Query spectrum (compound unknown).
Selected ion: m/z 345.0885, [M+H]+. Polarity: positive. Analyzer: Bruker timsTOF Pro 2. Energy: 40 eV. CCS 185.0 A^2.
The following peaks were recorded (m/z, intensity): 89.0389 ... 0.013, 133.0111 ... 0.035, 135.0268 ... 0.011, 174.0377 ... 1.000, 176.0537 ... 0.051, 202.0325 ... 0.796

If [M+H]+ is correct, the neutral compound is 345.0885 - 1.0073 = 344.0812 Da.
formula_candidates=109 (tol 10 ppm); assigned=C15H15F3N2O2S; error=+1.7 ppm; rdbe=8
Peak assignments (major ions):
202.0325 C11H8NOS+, loss of C4H8F3NO
174.0377 C10H8NS+, loss of C5H8F3NO2
Portions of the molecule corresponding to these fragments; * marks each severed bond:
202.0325 *C(=O)c1cccc(-c2csc(C)n2)c1
174.0377 *c1cccc(-c2csc(C)n2)c1
We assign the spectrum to 3-(2-methyl-1,3-thiazol-4-yl)-N-(4,4,4-trifluoro-3-hydroxybutyl)benzamide, formula C15H15F3N2O2S, SMILES Cc1nc(-c2cccc(C(=O)NCCC(O)C(F)(F)F)c2)cs1.
